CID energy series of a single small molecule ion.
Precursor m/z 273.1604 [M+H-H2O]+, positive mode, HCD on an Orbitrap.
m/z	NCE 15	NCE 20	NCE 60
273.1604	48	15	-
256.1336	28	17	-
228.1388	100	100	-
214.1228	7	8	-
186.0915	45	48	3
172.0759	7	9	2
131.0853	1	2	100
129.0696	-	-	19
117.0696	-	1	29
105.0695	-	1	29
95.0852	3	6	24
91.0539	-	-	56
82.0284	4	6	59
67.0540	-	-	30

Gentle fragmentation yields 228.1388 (C15H18NO+) as the main ion, while stronger fragmentation makes 131.0853 (C10H11+) the main ion.
fragments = 256.1336 C16H18NO2+, 228.1388 C15H18NO+, 186.0915 C12H12NO+, 131.0853 C10H11+, 129.0696 C10H9+, 117.0696 C9H9+, 105.0695 C8H9+, 95.0852 C7H11+
formula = C16H22N2O3
name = Phthoxazolin
smiles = CC(=CC=CC=CCc1cnco1)C(O)C(C)(C)C(N)=O
